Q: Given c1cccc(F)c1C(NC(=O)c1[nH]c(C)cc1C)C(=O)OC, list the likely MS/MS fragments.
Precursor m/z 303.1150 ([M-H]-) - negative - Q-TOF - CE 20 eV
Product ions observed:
large, >30%: 251.083, 271.088 [C15H12FN2O2-]. medium, 5-30%: 212.077 [C13H9FN2-], 223.087 [C14H11N2O-], 227.097 [C14H12FN2-], 251.078. small, <5%: 119.060 [C7H7N2-], 223.092.
CCS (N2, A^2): 183.4
